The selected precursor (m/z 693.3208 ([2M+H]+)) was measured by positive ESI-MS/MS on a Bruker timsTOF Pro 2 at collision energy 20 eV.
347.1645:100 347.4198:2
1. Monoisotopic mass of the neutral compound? 346.1560
2. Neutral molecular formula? C18H23ClN4O
